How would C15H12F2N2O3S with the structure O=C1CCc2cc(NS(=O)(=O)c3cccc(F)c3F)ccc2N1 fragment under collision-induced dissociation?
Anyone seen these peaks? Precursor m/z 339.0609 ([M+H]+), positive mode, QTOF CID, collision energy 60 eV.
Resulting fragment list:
93.058 20
106.066 31
107.074 64
117.058 53 C8H7N+
133.077 61
134.061 43
135.068 34 C8H9NO+
143.061 33
144.069 31 C9H8N2+
145.076 28 C9H9N2+
161.072 69
162.079 100 C9H10N2O+
CCS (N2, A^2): 179.4
